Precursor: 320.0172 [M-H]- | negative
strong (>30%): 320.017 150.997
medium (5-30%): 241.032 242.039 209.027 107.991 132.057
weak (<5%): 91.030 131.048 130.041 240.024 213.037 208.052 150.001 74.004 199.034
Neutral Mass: 321.0242
Candidate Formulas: C13H11N3O3S2 (+0.9 ppm), C10H12NO9P (-1.5 ppm), C9H15F3NO2PS2 (+3.4 ppm), C14H12NO4PS (+6.3 ppm); 84 CHNOPSFCl formulas within 10 ppm
Formula: C13H11N3O3S2
Fragments: 242.039 C12H8N3OS-; 241.032 C12H7N3OS-; 150.997 C6H3N2OS-; 132.057 C7H6N3-; 107.991 C5H2NS-
Smiles: CS(=O)(=O)Nc1cccc(-c2noc(-c3ccsc3)n2)c1
Instrument: Bruker timsTOF Pro 2
Collision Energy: stepped 20/40/60 eV
Ccs: 178.3
